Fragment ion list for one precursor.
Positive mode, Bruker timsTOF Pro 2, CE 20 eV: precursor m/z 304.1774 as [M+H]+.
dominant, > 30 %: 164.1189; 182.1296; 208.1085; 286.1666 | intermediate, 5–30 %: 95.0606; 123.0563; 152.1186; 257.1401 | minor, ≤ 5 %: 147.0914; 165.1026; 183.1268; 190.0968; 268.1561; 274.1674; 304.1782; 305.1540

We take [M+H]+, so the intact neutral weighs 304.1774 - 1.0073 = 303.1701 Da.
Accurate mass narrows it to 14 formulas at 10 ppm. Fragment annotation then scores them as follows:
C7H23ClFN9O +1.0 ppm, 71%
C12H22FN5O3 -1.8 ppm, 78%
C15H21N5O2 +2.0 ppm, 99%
C13H26N3O3P -3.5 ppm, 78%
C10H22ClN9 +4.8 ppm, 81%
Under C15H21N5O2, m/z 286.1666 reads as C15H20N5O+; under C10H22ClN9 it has no valid formula.
Scoring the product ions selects C15H21N5O2 (mass error +2.0 ppm, RDBE 8).
Main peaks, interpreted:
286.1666 C15H20N5O+, loss of water (H2O)
208.1085 C10H14N3O2+, loss of C5H8N2
182.1296 C9H16N3O+, loss of C6H6N2O
164.1189 C9H14N3+, loss of C6H8N2O2
152.1186 C8H14N3+, loss of C7H8N2O2
123.0563 C6H7N2O+, loss of C9H15N3O
95.0606 C5H7N2+, loss of C10H15N3O2
Compound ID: N-[(2R,3S)-2-(1,5-dimethyl-1H-pyrazol-4-yl)oxolan-3-yl]-2-(5-methyl-1H-pyrazol-3-yl)acetamide; molecular formula C15H21N5O2; SMILES Cc1cc(CC(=O)NC2CCOC2c2cnn(C)c2C)n[nH]1
